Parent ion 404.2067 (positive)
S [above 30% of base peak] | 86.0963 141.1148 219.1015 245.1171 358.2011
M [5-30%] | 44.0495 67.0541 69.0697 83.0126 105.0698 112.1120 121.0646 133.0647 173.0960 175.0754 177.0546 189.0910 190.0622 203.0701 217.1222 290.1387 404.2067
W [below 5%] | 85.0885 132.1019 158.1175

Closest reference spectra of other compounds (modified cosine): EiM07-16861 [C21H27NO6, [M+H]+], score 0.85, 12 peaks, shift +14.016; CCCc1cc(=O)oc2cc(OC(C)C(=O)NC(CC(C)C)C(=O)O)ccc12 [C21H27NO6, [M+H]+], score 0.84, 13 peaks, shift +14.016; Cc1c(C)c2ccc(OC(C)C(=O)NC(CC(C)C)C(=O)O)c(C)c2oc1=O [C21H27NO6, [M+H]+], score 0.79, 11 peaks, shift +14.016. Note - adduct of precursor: [M+H]+. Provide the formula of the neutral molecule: C22H29NO6. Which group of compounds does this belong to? Organic acids and derivatives / Carboxylic acids and derivatives. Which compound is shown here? EiM07-16925. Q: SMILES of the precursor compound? CCCc1cc(=O)oc2c(C)c(OC(C)C(=O)NC(C(=O)O)C(C)CC)ccc12. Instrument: Orbitrap ID-X. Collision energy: NCE 20/30/60 merged.
